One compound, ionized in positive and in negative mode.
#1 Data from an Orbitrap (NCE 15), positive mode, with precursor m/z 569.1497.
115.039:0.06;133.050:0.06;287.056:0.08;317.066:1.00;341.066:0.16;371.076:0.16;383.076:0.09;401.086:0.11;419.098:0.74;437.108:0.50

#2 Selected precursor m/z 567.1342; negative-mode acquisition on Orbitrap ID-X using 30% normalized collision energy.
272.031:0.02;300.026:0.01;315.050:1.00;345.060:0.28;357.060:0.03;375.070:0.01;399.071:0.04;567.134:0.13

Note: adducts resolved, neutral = 568.1424 from 569.1497 as [M+H]+, 568.1415 from 567.1342 as [M-H]-.
Elemental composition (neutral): C25H28O15
Which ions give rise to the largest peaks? from the [M-H]- precursor, 399.071 C20H15O9-, 345.060 C17H13O8-, 315.050 C16H11O7-
State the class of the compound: Benzopyrans / 1-benzopyrans
Origin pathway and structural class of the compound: Shikimates and Phenylpropanoids > Xanthones > Plant xanthones
What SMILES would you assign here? COc1cc2c(=O)c3c(O)c(C4OC(COC5OCC(O)(CO)C5O)C(O)C(O)C4O)c(O)cc3oc2cc1O
Name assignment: Polygalaxanthone III
Which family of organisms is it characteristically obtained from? Polygalaceae
